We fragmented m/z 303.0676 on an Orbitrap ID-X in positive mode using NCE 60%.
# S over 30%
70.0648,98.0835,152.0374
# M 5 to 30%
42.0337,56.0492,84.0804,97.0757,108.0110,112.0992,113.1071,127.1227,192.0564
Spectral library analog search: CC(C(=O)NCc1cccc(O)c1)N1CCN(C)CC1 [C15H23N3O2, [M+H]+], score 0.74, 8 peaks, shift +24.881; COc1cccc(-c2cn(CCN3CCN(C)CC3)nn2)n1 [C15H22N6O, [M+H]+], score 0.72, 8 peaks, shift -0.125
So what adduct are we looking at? [M+H]+
Top-ranked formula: C8H18N2O6S2
Precursor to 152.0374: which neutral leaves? C4H9NO3S
Which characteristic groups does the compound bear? tertiary amine, sulfonic acid, piperazine
What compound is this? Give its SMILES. O=S(=O)(O)CCN1CCN(CCS(=O)(=O)O)CC1
Identify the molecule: PIPES
